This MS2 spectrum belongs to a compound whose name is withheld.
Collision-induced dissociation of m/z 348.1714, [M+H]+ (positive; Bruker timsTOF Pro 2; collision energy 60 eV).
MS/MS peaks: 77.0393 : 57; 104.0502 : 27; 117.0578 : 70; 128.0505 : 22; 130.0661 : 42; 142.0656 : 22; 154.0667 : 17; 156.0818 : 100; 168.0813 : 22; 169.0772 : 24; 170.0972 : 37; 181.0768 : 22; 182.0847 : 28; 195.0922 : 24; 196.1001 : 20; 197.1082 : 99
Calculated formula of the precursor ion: C21H22N3O2+. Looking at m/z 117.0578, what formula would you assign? C8H7N+. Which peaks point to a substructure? 77.0393 = phenyl. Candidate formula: C21H21N3O2. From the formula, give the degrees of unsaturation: 13. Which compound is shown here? N-methyl-2-({1-phenyl-1H,4H,5H,6H-cyclopenta[c]pyrazol-3-yl}methoxy)benzamide. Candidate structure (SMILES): c1ccccc1-n1nc(COc2ccccc2C(=O)NC)c2c1CCC2.
